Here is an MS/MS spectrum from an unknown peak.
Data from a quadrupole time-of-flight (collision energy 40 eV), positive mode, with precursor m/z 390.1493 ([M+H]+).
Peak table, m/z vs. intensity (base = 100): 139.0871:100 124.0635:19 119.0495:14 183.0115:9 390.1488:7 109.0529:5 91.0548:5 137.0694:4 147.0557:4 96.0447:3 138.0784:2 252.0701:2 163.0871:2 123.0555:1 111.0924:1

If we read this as [M+H]+, the neutral should be 390.1493 - 1.0073 = 389.1420 Da.
Mass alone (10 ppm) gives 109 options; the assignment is C19H23N3O4S, error +2.8 ppm, RDBE 10.
Fragment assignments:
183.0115 C8H7O3S+, loss of C11H17N3O
139.0871 C7H11N2O+, loss of C12H13NO3S
137.0694 C7H9N2O+, loss of C12H15NO3S
124.0635 C6H8N2O+, loss of C13H16NO3S
119.0495 C8H7O+, loss of C11H17N3O3S
109.0529 C6H7NO+, loss of C13H17N2O3S
91.0548 C7H7+, loss of C12H17N3O4S; benzyl/tropylium
Portions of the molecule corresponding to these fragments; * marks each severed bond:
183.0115 *S(=O)(=O)c1ccc2c(c1)COC2
139.0871 *Oc1cccnc1N(C)C
137.0694 *Oc1cccnc1N(C)C
119.0495 *c1ccc2c(c1)COC2
Taken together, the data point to CN(C)c1ncccc1OC1CCN(S(=O)(=O)c2ccc3c(c2)COC3)C1 (C19H23N3O4S).
